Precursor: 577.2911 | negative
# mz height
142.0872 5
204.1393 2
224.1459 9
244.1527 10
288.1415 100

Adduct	[2M-H]-
Formula	C14H21F2NO3
Fragments	288.1415 C14H20F2NO3-; 224.1459 C13H19FNO-; 142.0872 C7H12NO2-
Name	1-(4,4-difluorocyclohexanecarbonyl)-3-methylpiperidine-2-carboxylic acid
Smiles	C1(C(=O)O)C(C)CCCN1C(=O)C1CCC(F)(F)CC1
Instrument	Bruker timsTOF Pro 2
Collision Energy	40 eV
Ccs	229.8
